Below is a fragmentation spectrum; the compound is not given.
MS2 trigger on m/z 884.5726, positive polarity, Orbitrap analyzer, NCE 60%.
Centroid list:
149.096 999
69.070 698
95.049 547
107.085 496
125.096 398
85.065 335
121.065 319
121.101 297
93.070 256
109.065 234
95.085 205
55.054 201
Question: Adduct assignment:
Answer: [M+NH4]+
Question: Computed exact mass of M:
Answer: 866.5392
Question: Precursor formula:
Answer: C47H82NO14+
Question: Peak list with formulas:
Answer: 149.096 C10H13O+; 125.096 C8H13O+; 121.065 C8H9O+; 109.065 C7H9O+; 95.049 C6H7O+; 93.070 C7H9+; 85.065 C5H9O+; 69.070 C5H9+
Question: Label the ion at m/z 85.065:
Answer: C5H9O+
Question: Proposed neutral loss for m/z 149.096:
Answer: C37H69NO13
Question: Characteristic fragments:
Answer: 69.070 = prenyl cation
Question: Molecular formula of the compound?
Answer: C47H78O14
Question: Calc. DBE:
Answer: 9
Question: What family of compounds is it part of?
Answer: Fatty Acyls / Fatty acids and conjugates
Question: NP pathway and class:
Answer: Polyketides > Polyethers > Polyether ionophores
Question: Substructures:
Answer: carboxylic acid; ketone; alcohol; methoxy
Question: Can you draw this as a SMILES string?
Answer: COC1CCC(OC2CC(C3(C)CCC4(CC(O)C(C)C(C(C)C=C(C)C(=O)C(C)CC(C)C(=O)O)O4)O3)OC3(OC(C4OC(O)(CO)C(C)CC4C)CC3C)C2C)OC1C
Question: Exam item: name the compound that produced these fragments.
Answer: Dianemycin
Question: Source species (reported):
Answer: Streptomyces bingchenggensis, Streptomyces nanchangensis, Streptomyces milbemycinicus
